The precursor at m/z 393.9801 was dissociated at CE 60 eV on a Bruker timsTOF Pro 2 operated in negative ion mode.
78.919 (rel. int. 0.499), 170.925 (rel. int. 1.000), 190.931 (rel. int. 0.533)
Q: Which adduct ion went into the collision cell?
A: [M-H]-
Q: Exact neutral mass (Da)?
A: 394.9881
Q: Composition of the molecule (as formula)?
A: C16H9BrF3N3O
Q: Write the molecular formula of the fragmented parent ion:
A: C16H8BrF3N3O-
Q: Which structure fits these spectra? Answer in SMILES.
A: O=C(Nc1ccnn1-c1cccc(F)c1)c1c(F)cc(Br)cc1F
